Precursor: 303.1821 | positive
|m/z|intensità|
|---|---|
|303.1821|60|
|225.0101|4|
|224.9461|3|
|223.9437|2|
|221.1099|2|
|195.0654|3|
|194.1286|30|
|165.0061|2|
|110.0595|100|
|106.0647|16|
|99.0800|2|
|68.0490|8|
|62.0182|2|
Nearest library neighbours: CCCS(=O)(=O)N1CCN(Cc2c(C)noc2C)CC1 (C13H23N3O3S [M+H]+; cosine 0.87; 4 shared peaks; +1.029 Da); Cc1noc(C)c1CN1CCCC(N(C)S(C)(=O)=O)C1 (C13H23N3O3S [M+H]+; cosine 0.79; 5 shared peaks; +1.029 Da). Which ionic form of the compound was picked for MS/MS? [M+H]+. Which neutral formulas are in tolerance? C11H25F3N4S (-1.3 ppm), C16H22N4O2 (+1.8 ppm), C16H30OS2 (+3.4 ppm), C14H27N2O3P (-3.7 ppm), C13H26ClF3N2 (+3.8 ppm); 10 CHNOPSFCl formulas within 5 ppm. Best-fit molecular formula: C16H22N4O2. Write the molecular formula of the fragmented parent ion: C16H23N4O2+. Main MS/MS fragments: 194.1286 C10H16N3O+, 110.0595 C6H8NO+, 68.0490 C4H6N+. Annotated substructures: tertiary amine, piperidine. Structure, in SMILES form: Cc1noc(C)c1CN1CCCC(c2nc(C3CC3)no2)C1. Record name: 3-(3-cyclopropyl-1,2,4-oxadiazol-5-yl)-1-[(3,5-dimethyl-1,2-oxazol-4-yl)methyl]piperidine. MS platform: Orbitrap ID-X. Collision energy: 20% (normalized).
